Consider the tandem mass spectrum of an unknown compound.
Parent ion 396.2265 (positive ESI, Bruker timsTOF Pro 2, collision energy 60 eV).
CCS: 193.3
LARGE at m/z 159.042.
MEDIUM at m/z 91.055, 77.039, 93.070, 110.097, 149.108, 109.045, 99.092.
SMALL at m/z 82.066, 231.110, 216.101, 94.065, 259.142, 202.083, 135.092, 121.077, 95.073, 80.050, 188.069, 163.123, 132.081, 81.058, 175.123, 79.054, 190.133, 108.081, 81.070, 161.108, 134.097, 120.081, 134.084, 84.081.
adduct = [M+H]+
neutral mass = 395.2184
precursor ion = C21H29F3N3O+
fragments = 159.042 C8H6F3+; 91.055 C7H7+; 77.039 C6H5+
diagnostic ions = 91.055 = benzyl/tropylium; 77.039 = phenyl
formula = C21H28F3N3O
rdbe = 8
groups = amide, primary amine, tertiary amine, benzene ring, trifluoromethyl
smiles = NC1(C(=O)N2CCCN(Cc3ccc(C(F)(F)F)cc3)CC2)CC2(CCC2)C1
